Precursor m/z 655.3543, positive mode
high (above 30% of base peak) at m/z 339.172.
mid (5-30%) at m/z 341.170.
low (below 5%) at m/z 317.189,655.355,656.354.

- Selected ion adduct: [2M+Na]+
- Identify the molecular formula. C15H28N2O3S
- RDB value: 3
- Instrument: Bruker timsTOF Pro 2
- Collision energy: 20 eV
- CCS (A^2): 257.3
